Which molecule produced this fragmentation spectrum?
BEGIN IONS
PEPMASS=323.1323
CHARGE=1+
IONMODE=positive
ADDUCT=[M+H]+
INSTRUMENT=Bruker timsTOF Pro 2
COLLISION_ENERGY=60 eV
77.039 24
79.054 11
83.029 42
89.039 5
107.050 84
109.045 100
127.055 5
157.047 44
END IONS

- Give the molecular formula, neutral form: C15H16F2N4O2
- Molecular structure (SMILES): CNC(=O)c1ccc(N(C)Cc2cccc(OC(F)F)c2)nn1
- Substance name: 6-({[3-(difluoromethoxy)phenyl]methyl}(methyl)amino)-N-methylpyridazine-3-carboxamide
